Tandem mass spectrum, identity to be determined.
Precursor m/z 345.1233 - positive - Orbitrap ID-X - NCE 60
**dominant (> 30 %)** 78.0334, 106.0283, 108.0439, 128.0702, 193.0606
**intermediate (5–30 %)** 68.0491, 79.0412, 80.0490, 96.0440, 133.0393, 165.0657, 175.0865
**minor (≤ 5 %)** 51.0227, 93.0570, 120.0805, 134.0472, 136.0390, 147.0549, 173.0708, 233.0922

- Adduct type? [M+H]+
- Neutral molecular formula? C18H17FN2O4
- Resolved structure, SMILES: COC(=O)C1CC(Oc2ccccc2F)CN1C(=O)c1cccnc1
